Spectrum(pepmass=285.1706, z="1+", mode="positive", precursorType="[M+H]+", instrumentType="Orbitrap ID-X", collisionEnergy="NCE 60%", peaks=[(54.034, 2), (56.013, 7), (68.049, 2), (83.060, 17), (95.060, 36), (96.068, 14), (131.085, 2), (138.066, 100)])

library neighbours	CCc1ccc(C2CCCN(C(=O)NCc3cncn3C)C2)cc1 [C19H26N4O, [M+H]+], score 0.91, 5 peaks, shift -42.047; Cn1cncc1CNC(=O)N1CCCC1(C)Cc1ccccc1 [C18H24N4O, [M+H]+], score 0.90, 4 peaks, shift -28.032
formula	C16H20N4O
fragments	138.066 C6H8N3O+, 96.068 C5H8N2+, 95.060 C5H7N2+, 83.060 C4H7N2+, 56.013 C2H2NO+
name	N-[(1-methyl-1H-imidazol-5-yl)methyl]-3-phenylpyrrolidine-1-carboxamide
smiles	Cn1cncc1CNC(=O)N1CCC(c2ccccc2)C1
